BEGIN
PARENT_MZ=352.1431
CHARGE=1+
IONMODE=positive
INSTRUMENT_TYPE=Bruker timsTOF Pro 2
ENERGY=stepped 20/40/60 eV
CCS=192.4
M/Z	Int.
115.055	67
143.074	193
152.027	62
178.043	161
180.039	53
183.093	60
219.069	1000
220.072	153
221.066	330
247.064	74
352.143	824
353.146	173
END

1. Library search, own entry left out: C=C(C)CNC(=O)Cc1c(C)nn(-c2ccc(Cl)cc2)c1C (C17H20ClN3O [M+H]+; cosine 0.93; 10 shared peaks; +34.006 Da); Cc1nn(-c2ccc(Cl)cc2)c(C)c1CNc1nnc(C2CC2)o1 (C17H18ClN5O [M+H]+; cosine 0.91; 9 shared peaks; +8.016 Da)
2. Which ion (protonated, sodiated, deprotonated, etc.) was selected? [M+H]+
3. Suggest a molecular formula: C17H22ClN3O3
4. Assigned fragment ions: 247.064 C13H12ClN2O+; 219.069 C12H12ClN2+; 183.093 C12H11N2+
5. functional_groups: amide; alcohol; methoxy; benzene ring; pyrazole; aryl chloride
6. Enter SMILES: Clc1ccc(-n2nc(C)c(CC(=O)NCC(O)COC)c2C)cc1
